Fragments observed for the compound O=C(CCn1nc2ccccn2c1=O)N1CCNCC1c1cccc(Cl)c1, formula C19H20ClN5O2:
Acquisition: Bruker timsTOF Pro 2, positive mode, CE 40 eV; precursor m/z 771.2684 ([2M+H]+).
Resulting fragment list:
strong (>30%): 386.1382 190.0612
medium (5-30%): 251.0946
weak (<5%): 98.0589 136.0513
Ion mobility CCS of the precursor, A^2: 262.9
